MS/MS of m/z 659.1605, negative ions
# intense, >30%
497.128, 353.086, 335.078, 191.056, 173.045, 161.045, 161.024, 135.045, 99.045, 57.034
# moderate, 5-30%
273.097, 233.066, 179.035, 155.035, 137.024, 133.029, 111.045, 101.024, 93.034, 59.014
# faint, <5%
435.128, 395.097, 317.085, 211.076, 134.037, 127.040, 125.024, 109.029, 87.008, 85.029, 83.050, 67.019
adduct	[M-H]-
formula	C31H32O16
precursor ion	C31H31O16-
class	Organic acids and derivatives > Carboxylic acids and derivatives > Pentacarboxylic acids and derivatives
smiles	CC(O)(CC(=O)O)CC(=O)OC1C(OC(=O)C=Cc2ccc(O)c(O)c2)CC(O)(C(=O)O)CC1OC(=O)C=Cc1ccc(O)c(O)c1
instrument	Orbitrap ID-X
collision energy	stepped or merged NCE 20/30/60
